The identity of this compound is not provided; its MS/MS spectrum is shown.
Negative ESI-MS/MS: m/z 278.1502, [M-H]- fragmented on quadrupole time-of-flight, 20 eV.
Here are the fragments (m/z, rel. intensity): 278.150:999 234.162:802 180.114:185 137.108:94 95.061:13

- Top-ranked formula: C14H21N3O3
- Proposed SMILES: CCCn1nc(C)c(C(=O)N2CCC(C(=O)O)C2)c1C
